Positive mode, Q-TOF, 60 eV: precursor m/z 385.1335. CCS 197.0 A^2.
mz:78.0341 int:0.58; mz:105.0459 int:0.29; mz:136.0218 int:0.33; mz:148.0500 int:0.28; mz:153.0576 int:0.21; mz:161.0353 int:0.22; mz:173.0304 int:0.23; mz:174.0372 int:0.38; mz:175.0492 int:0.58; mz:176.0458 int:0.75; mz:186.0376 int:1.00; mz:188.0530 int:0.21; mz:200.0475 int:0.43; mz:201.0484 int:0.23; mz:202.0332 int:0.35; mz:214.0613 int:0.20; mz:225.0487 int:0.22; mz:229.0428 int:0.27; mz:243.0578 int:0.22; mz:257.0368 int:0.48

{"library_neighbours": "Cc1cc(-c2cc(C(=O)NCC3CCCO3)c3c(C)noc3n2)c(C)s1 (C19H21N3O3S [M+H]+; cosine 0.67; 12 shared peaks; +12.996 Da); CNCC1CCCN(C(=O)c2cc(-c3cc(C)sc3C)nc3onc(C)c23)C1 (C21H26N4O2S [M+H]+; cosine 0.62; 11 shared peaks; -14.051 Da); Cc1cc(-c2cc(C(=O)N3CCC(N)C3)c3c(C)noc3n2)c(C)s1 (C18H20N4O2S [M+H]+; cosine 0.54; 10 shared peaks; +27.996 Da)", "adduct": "[M+H]+", "neutral_mass": "384.1256", "candidate_formulas": "C19H18ClFN6 (-0.9 ppm), C19H20N4O3S (+1.6 ppm), C20H21N2O4P (+6.1 ppm), C12H25N4O6PS (+7.8 ppm); 132 CHNOPSFCl formulas within 10 ppm", "formula": "C19H20N4O3S", "smiles": "CC(=O)N1CC(NC(=O)c2cc(-c3cc(C)sc3C)nc3onc(C)c23)C1"}
